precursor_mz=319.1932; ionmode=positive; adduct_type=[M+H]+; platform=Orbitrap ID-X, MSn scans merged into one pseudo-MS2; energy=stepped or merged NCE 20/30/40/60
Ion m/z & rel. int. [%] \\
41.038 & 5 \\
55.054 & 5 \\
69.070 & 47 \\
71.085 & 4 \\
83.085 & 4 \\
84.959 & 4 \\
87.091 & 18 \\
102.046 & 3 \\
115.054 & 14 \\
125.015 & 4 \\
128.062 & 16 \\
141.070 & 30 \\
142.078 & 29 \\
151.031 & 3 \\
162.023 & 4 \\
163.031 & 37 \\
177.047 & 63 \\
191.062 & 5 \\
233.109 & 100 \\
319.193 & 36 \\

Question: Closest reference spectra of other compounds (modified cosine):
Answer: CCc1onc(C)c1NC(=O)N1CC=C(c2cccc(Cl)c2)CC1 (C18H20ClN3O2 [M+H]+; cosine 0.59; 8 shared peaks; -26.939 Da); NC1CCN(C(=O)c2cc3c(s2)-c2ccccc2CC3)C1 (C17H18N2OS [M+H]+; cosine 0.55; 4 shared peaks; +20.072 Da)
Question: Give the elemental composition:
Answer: C19H27ClN2
Question: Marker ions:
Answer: 69.070 = prenyl cation
Question: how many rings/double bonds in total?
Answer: 7
Question: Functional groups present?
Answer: secondary amine, tertiary amine, benzene ring, piperazine, aryl chloride
Question: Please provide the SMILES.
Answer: C1CN(CC2=C(c3ccc(Cl)cc3)CC(C)(C)CC2)CCN1
